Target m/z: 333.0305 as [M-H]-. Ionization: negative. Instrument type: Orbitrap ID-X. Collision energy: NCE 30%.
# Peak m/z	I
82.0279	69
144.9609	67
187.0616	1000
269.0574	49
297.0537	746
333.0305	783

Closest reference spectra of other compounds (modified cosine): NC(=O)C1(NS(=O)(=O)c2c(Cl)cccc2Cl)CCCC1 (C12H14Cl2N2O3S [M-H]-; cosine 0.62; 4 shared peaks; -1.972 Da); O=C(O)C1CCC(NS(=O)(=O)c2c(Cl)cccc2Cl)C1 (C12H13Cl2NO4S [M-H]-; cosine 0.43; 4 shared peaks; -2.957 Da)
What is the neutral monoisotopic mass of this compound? 334.0388
Determine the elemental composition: C15H12Cl2N4O
Any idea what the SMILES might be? O=C1CCCC2=C1C(c1ccc(Cl)cc1Cl)n1ncnc1N2
